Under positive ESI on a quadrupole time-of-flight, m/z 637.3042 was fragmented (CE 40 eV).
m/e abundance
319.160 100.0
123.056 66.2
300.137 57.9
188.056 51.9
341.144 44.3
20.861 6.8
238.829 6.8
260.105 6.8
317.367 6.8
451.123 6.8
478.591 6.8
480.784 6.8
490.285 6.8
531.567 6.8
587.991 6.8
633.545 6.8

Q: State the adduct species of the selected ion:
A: [2M+H]+
Q: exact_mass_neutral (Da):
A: 318.1492
Q: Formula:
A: C16H19FN4O2
Q: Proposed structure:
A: C1CCC(n2cc(CCO)nn2)C(=O)N1c1ccc(F)cc1C
